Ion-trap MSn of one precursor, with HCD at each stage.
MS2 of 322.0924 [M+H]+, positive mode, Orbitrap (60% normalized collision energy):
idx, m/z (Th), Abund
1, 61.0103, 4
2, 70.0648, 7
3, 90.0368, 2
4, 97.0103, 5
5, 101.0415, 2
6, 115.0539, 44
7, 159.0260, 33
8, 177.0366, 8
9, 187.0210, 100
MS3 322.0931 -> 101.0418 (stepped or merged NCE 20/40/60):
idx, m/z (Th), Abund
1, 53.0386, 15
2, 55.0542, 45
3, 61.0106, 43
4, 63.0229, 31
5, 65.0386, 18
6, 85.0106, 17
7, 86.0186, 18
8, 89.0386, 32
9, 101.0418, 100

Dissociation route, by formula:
C16H20NO2S2+ -(C11H11NO2S)-> C5H9S+
FORMULA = C16H19NO2S2
SMILES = CSCCC(O)CNC(=O)c1ccc(-c2ccsc2)cc1
